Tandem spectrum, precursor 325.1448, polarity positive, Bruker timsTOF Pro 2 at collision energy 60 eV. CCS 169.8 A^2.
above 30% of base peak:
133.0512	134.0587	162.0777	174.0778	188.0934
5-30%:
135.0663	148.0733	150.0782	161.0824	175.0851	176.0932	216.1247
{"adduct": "[M+H]+", "formula": "C13H20N6O2S", "smiles": "CCS(=O)(=O)NC1CCCN(c2ncnc3c2cnn3C)C1"}
